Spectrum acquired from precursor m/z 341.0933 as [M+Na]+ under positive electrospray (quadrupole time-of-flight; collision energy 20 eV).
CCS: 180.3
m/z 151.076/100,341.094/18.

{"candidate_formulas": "C16H18N2O3S (+0.8 ppm), C8H22N4O5S2 (+2.9 ppm), C13H25ClF2S2 (-4.2 ppm); 65 CHNOPSFCl formulas within 10 ppm", "formula": "C16H18N2O3S", "precursor_ion": "C16H18N2NaO3S+", "fragments": "151.076 C9H11O2+", "name": "N-[(2,4-dimethoxyphenyl)methyl]-N-(1,3-thiazol-2-yl)cyclopropanecarboxamide", "smiles": "COc1ccc(CN(C(=O)C2CC2)c2nccs2)c(OC)c1"}
